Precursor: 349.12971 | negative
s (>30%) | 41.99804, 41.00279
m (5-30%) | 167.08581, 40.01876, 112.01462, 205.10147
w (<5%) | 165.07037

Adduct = [M-H]-
Formula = C19H18N4O3
Fragments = 167.08581 C13H11-; 112.01462 C3H2N3O2-; 41.99804 CNO-; 41.00279 C2HO-; 40.01876 C2H2N-
Groups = amide; benzene ring
Smiles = O=C(NCCC(c1ccccc1)c1ccccc1)c1n[nH]c(=O)[nH]c1=O
Instrument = Orbitrap ID-X
Collision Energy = NCE 60%
